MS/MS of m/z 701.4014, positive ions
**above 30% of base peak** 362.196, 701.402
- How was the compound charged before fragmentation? [2M+Na]+
- Proposed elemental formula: C19H25N5O
- MS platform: Bruker timsTOF Pro 2
- Collision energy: 20 eV
- CCS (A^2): 268.9
